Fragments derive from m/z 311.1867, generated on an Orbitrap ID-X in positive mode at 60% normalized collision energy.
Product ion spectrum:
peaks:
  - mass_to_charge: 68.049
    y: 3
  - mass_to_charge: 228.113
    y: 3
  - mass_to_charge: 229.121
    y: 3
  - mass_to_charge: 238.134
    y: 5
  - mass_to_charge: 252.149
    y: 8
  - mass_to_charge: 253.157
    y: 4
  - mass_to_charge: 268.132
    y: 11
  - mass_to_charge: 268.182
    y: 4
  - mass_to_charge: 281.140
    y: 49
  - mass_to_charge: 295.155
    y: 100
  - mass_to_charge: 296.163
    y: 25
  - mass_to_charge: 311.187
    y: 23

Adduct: [M+H]+
Precursor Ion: C18H23N4O+
Neutral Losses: CH3 (a methyl radical) to 296.163
Formula: C18H22N4O
Rdbe: 10
Smiles: C1(c2nc(Nc3ccc(C(N)=O)cc3)cc(C(C)(C)C)n2)CC1
Name: 4-[(6-tert-butyl-2-cyclopropylpyrimidin-4-yl)amino]benzamide
